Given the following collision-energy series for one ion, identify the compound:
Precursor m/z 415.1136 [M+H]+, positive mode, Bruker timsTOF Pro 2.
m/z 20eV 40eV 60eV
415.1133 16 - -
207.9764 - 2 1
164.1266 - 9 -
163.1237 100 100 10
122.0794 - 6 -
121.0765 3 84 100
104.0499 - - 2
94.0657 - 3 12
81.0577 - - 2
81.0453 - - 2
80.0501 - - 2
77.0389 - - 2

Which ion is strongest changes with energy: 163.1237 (C10H15N2+) at the low end, 121.0765 (C7H9N2+) at the high end.
Assign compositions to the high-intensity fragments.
163.1237 C10H15N2+, 121.0765 C7H9N2+, 94.0657 C6H8N+
Composition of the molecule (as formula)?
C20H23BrN4O
Resolved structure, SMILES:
c12ccc(Br)cc1[nH]cc2CC(=O)NC1CCCc2cn(C(C)C)nc21
